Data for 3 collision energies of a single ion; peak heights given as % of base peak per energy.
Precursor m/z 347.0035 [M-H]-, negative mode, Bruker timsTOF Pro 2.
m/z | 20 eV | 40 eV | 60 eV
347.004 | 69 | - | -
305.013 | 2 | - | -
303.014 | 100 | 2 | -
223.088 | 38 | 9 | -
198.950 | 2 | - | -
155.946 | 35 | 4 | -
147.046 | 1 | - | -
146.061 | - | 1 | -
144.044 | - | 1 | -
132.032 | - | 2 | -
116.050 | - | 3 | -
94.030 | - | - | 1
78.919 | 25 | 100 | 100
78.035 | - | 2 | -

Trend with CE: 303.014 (C14H12BrN2O-) dominant early, 78.919 (Br-) dominant late.
FRAGMENTS	303.014 C14H12BrN2O-, 223.088 C14H11N2O-, 155.946 C5H3BrN-, 78.919 Br-
FORMULA	C15H13BrN2O3
SMILES	C(=O)(NC(Cc1ccccc1)C(=O)O)c1cncc(Br)c1
